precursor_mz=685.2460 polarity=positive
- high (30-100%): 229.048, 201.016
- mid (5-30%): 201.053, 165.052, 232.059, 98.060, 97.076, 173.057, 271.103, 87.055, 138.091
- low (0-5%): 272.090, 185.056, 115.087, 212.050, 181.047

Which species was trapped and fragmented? [2M+H]+. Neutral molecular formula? C16H17F3N2O3. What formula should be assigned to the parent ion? C32H35F6N4O6+. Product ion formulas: 229.048 C11H8F3O2+; 201.016 C9H4F3O2+; 173.057 C9H8F3+; 115.087 C5H11N2O+; 98.060 C5H8NO+; 97.076 C5H9N2+; 87.055 C3H7N2O+. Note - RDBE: 8. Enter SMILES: C=CCOc1ccc(C(F)(F)F)cc1C(=O)N1CCNC(=O)CC1. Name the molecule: 1-[2-(prop-2-en-1-yloxy)-5-(trifluoromethyl)benzoyl]-1,4-diazepan-5-one. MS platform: Bruker timsTOF Pro 2. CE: 60 eV. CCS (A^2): 247.6.
